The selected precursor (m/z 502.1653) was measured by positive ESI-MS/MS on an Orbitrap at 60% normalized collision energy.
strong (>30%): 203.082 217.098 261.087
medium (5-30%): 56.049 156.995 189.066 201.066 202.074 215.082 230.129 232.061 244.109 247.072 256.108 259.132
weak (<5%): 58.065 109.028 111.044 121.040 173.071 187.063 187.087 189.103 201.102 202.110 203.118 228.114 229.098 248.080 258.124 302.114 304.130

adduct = [M+H]+
neutral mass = 501.1570
precursor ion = C24H28N3O7S+
formula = C24H27N3O7S
name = Asapiprant
smiles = CC(C)Oc1ccc(S(=O)(=O)N2CCN(c3ccc(-c4ncco4)c(OCC(=O)O)c3)CC2)cc1
